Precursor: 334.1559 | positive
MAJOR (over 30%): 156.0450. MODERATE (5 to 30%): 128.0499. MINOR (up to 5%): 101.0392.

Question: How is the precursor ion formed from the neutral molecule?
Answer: [M+H]+
Question: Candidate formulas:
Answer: C20H19N3O2 (+2.7 ppm), C10H17F2N9O2 (+3.9 ppm), C15H20ClN7 (+5.3 ppm), C15H19F4N3O (+6.6 ppm), C10H23N9S2 (-9.5 ppm); 48 CHNOPSFCl formulas within 10 ppm
Question: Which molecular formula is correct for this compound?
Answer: C20H19N3O2
Question: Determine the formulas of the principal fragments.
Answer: 156.0450 C10H6NO+, 128.0499 C9H6N+
Question: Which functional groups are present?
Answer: amide; phenol; aniline nitrogen; benzene ring; pyridine; piperazine
Question: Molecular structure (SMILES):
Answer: O=C(c1cccc2cccnc12)N1CCN(c2ccccc2O)CC1
Question: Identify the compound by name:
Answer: 2-[4-(quinoline-8-carbonyl)piperazin-1-yl]phenol
Question: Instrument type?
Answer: Bruker timsTOF Pro 2
Question: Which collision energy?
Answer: 40 eV
Question: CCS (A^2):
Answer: 182.8
